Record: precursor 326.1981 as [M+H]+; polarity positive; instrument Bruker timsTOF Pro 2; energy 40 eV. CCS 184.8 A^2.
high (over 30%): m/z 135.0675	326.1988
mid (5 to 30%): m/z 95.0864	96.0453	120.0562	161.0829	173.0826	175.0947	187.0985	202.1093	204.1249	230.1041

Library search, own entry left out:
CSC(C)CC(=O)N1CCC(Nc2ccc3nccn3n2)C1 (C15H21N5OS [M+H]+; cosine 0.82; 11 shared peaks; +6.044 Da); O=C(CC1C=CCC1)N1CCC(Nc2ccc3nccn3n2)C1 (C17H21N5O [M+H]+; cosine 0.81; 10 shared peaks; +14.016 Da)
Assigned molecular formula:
C18H23N5O
What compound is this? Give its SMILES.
O=C(C(C1CC1)C1CC1)N1CCC(Nc2ccc3nccn3n2)C1
Identity:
2,2-dicyclopropyl-1-[3-({imidazo[1,2-b]pyridazin-6-yl}amino)pyrrolidin-1-yl]ethan-1-one
